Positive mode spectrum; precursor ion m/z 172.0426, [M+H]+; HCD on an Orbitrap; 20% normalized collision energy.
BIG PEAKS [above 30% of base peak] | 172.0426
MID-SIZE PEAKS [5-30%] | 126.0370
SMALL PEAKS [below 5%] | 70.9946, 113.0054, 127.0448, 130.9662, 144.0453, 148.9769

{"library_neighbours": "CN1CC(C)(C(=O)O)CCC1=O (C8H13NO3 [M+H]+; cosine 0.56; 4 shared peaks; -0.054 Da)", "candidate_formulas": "C7H9NO2S (-0.4 ppm), C5H3F2N5 (-1.9 ppm)", "formula": "C7H9NO2S", "smiles": "Cc1nc(C)c(CC(=O)O)s1"}
